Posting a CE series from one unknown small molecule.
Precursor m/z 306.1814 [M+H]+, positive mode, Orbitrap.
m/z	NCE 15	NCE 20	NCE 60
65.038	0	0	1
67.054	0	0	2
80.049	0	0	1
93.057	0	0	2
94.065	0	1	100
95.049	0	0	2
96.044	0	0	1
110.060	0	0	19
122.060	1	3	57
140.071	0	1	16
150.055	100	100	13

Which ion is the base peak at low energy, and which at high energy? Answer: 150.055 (C8H8NO2+) and 94.065 (C6H8N+), respectively.
- MolecularFormula: C16H23N3O3
- In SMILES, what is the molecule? Cc1ccn(CC(=O)N2CCNC(=O)C2CC(C)C)c(=O)c1
